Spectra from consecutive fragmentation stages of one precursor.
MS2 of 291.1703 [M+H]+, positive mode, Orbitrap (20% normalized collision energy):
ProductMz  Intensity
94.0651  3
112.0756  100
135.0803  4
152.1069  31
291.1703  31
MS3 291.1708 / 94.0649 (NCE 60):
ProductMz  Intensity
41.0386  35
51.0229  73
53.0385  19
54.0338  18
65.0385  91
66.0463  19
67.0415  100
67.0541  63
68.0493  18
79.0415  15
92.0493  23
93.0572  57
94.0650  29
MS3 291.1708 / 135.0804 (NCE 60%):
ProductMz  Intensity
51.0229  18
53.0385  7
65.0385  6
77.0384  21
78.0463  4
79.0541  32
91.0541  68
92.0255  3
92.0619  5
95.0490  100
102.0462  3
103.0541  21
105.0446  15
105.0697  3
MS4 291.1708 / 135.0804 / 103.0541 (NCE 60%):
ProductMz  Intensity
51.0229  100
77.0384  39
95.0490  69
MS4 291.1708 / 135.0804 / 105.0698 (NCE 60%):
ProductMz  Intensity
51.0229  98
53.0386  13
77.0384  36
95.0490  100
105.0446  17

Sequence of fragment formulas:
C16H23N2O3+, minus C10H15NO3 gives C6H8N+
C16H23N2O3+, minus C7H12N2O2 gives C9H11O+, minus CH4O gives C8H7+
C16H23N2O3+, minus C7H12N2O2 gives C9H11O+, minus CH2O gives C8H9+
FORMULA: C16H22N2O3
SMILES: COc1cccc(CCNC(=O)C2CC3OCCC3N2)c1
